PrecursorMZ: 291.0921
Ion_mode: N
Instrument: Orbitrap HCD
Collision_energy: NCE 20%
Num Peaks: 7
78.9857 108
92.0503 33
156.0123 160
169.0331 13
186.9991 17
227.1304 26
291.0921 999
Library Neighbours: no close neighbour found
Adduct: [M-H]-
Candidate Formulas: C13H16N4O2S (-0.1 ppm), C13H13F5N2 (-1.8 ppm), C8H19F2N2O5P (-2.0 ppm), C10H17FN4O3S (-4.0 ppm), C12H20O6S (+4.5 ppm); 21 CHNOPSFCl formulas within 5 ppm
Formula: C13H16N4O2S
Smiles: CCc1cc(NCc2ccc(S(C)(=O)=O)nc2)ncn1
